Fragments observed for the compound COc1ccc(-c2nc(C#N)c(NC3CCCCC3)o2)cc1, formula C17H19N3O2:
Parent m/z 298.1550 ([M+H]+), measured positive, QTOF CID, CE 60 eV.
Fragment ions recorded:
STRONG (>30%): [77.039	92.026	107.050	135.045]
MEDIUM (5-30%): [79.054	134.061	157.064]
WEAK (<5%): [116.049	119.050	171.056]
CCS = 178.2
